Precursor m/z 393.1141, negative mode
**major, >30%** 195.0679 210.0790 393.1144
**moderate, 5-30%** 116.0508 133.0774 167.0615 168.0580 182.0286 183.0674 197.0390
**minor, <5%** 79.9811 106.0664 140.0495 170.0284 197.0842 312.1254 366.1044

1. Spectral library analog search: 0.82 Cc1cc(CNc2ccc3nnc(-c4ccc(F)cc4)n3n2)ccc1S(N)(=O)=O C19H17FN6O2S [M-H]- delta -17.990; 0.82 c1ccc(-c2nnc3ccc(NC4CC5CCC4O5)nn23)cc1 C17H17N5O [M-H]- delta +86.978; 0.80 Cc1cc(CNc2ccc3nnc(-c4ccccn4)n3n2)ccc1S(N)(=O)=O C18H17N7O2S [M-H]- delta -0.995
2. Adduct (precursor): [M-H]-
3. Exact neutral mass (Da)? 394.1212
4. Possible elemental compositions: C19H18N6O2S (+0.5 ppm), C26H18O4 (+2.2 ppm), C17H23N4O3PS (-3.7 ppm); 174 CHNOPSFCl formulas within 10 ppm
5. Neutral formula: C19H18N6O2S
6. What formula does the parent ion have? C19H17N6O2S-
7. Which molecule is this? 3-methyl-4-[({3-phenyl-[1,2,4]triazolo[4,3-b]pyridazin-6-yl}amino)methyl]benzene-1-sulfonamide
8. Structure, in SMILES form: Cc1cc(S(N)(=O)=O)ccc1CNc1ccc2nnc(-c3ccccc3)n2n1
9. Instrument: Bruker timsTOF Pro 2
10. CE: stepped 20/40/60 eV
11. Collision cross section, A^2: 190.7
